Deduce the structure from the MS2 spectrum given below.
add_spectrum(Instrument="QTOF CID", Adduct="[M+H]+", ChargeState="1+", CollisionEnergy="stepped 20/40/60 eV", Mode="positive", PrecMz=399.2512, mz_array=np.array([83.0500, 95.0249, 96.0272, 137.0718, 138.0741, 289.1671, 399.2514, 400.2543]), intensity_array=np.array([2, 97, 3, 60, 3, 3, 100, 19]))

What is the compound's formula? C21H30N6O2. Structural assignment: CC(C)n1cc(C(=O)N2CC(CNC(=O)C3(C)CC3)C(c3cncn3C)C2)cn1.
